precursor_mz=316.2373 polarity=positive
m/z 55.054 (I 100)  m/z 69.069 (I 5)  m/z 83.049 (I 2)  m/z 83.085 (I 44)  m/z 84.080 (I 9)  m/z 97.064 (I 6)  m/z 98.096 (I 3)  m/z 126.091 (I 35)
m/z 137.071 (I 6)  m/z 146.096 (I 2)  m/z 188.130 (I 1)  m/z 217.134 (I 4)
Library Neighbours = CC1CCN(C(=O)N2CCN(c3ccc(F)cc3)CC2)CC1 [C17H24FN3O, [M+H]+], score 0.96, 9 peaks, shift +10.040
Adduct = [M+H]+
Formula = C19H29N3O
Smiles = Cc1cccc(N2CCN(C(=O)N3CCC(C)CC3)CC2)c1C
Instrument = Orbitrap ID-X
Collision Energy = NCE 60
